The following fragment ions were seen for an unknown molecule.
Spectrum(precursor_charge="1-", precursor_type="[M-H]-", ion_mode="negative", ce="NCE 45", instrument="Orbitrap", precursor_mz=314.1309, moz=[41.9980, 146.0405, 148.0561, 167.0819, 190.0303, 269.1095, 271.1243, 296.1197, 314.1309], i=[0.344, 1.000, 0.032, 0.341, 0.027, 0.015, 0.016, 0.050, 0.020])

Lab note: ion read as [M-H]-, so M = 314.1309 + 1.0073 = 315.1382 Da.
19 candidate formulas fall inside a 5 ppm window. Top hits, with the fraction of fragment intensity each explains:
C17H18FN3O2 -0.4 ppm, 99%
C8H20F2N7O2P -0.8 ppm, 99%
C12H19ClFN7 +2.3 ppm, 57%
C14H19F2N3O3 -4.0 ppm, 98%
C10H15F2N9O +4.5 ppm, 75%
Coverage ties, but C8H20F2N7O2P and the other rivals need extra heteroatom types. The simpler C17H18FN3O2 is right (-0.4 ppm; RDBE 10).
Annotated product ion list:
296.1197 C17H15FN3O-, loss of water (H2O)
167.0819 C8H11N2O2-, loss of C9H6FN
148.0561 C9H7FN-, loss of C8H10N2O2
146.0405 C9H5FN-, loss of C8H12N2O2
41.9980 CNO-, loss of C16H17FN2O; cyanate
Fragment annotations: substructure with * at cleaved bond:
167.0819 *C(=O)NC1(C(N)=O)CCCCC1
148.0561 *c1cnc2ccc(F)cc2c1
146.0405 *c1cnc2ccc(F)cc2c1
So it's Fc1ccc2ncc(C(=O)NC3(C(N)=O)CCCCC3)cc2c1, which fits C17H18FN3O2.
